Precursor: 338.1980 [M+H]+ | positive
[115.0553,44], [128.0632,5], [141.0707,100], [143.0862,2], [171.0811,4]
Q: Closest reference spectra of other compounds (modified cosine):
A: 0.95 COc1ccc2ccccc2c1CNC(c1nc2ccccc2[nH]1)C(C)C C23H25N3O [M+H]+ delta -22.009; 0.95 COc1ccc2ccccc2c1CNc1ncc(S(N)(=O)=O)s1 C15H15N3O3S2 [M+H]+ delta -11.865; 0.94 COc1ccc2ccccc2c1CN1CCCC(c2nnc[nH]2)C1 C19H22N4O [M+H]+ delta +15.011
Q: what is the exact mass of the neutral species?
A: 337.1903
Q: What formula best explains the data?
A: C19H23N5O
Q: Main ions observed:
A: 171.0811 C12H11O+; 141.0707 C11H9+; 128.0632 C10H8+; 115.0553 C9H7+
Q: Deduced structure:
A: n1nn(C2CCN(Cc3c(OC)ccc4ccccc34)C2)cc1CN
Q: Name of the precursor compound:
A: 1-(1-{1-[(2-methoxynaphthalen-1-yl)methyl]pyrrolidin-3-yl}-1H-1,2,3-triazol-4-yl)methanamine
Q: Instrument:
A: Bruker timsTOF Pro 2
Q: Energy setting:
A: 60 eV
Q: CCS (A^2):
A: 181.7
